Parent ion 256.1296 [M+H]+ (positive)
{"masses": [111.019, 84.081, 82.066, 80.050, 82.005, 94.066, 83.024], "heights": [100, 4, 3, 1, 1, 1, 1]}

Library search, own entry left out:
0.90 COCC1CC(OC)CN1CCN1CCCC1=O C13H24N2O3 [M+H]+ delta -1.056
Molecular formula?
C11H17N3O4
Present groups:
amide, alcohol, morpholine, pyrazole
Inferred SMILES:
CC1(C)CN(C(=O)c2cc(=O)[nH][nH]2)CC(CO)O1
Compound:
5-[6-(hydroxymethyl)-2,2-dimethylmorpholine-4-carbonyl]-2,3-dihydro-1H-pyrazol-3-one
Which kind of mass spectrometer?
Bruker timsTOF Pro 2
Energy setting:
60 eV
Collision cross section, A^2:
158.1
